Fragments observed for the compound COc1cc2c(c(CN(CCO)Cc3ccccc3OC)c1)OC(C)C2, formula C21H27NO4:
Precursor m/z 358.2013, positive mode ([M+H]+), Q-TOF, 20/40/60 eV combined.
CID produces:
91.055:16[C7H7+] 115.055:4[C9H7+] 117.070:8[C9H9+] 119.086:11[C9H11+] 121.065:8[C8H9O+] 134.073:6[C9H10O+] 149.097:23[C10H13O+] 162.068:5[C10H10O2+] 177.092:100[C11H13O2+] 358.202:16[C21H28NO4+]
CCS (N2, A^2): 183.3
